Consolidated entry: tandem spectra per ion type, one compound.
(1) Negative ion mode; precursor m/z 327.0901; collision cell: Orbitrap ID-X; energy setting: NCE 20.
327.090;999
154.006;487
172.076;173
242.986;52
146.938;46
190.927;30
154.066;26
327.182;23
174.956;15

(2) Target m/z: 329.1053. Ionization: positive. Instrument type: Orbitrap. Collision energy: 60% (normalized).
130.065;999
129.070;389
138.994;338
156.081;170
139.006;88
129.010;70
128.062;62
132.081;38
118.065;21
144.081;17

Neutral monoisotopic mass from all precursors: 328.0974 from 327.0901 as [M-H]-, 328.0980 from 329.1053 as [M+H]+.
Q: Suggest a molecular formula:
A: C18H17ClN2O2
Q: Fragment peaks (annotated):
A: from the [M+H]+ precursor, 156.081 C11H10N+, 138.994 C7H4ClO+, 130.065 C9H8N+, 129.070 C10H9+, 128.062 C10H8+
Q: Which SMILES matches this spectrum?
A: c1(C(=O)NC(CO)Cc2c[nH]c3ccccc23)ccc(Cl)cc1
